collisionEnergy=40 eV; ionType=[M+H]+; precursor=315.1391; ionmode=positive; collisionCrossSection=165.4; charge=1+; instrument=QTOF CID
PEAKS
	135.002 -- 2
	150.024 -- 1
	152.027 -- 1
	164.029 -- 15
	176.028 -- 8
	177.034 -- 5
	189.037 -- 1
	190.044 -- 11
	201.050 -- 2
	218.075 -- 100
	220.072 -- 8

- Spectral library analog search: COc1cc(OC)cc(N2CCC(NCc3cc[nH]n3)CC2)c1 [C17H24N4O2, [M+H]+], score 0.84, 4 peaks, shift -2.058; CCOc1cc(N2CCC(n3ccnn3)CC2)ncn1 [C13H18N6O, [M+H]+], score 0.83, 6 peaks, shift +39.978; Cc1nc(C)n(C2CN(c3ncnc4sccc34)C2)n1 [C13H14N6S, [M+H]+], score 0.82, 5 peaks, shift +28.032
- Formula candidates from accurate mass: C15H18N6S (+1.5 ppm), C7H14F4N10 (-6.6 ppm), C10H24FN4O2PS (-7.4 ppm), C8H23N6O3PS (+9.0 ppm); 44 CHNOPSFCl formulas within 10 ppm
- So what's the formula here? C15H18N6S
- Peak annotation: 218.075 C11H12N3S+; 190.044 C9H8N3S+; 164.029 C7H6N3S+
- Which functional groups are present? pyrrolidine; thiophene; pyrimidine
- Substance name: 3,5-dimethyl-1-[(1-{thieno[2,3-d]pyrimidin-4-yl}pyrrolidin-2-yl)methyl]-1H-1,2,4-triazole
- Elucidated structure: c1(C)nc(C)nn1CC1CCCN1c1ncnc2sccc12
